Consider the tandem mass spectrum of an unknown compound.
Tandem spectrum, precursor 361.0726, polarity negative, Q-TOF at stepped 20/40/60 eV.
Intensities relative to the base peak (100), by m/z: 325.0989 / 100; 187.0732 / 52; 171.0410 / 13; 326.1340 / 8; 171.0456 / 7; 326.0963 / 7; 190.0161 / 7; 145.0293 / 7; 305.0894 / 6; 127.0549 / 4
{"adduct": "[M+Cl]-", "formula": "C16H14F4N2O", "groups": "amide; benzene ring; pyridine; trifluoromethyl; aryl fluoride", "smiles": "CCC(C(=O)Nc1ccncc1F)c1cccc(C(F)(F)F)c1"}
